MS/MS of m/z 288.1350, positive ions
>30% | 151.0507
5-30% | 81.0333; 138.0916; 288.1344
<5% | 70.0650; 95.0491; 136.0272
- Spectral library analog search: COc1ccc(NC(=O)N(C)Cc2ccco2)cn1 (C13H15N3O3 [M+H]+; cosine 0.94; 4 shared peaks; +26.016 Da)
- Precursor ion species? [M+H]+
- Neutral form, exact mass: 287.1270
- Possible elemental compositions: C8H23ClN5O2P (-0.2 ppm), C10H20F3N3OS (-0.7 ppm), C15H17N3O3 (+2.5 ppm), C13H19F2N3S (+3.3 ppm), C11H21F3NO2P (+5.3 ppm); 27 CHNOPSFCl formulas within 10 ppm
- What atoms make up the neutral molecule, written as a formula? C15H17N3O3
- Which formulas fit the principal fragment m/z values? 151.0507 C7H7N2O2+, 138.0916 C8H12NO+, 81.0333 C5H5O+
- Functional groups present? methoxy; urea; pyridine; furan
- Translate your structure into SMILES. COc1ncccc1NC(=O)N(Cc1ccco1)C1CC1
- Which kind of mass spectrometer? Bruker timsTOF Pro 2
- Energy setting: 20 eV
- Collision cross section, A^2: 169.1
